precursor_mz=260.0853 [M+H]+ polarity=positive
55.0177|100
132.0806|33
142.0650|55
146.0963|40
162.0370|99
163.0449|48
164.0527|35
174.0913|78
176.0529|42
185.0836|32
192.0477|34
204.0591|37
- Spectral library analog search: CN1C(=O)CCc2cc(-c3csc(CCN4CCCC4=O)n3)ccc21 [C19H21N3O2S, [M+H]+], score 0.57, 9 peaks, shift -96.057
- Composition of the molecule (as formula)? C13H13N3OS
- Structure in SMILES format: CN1C(=O)CCc2cc(-c3csc(N)n3)ccc21
- Instrument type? Orbitrap ID-X
- CE: 60% (normalized)
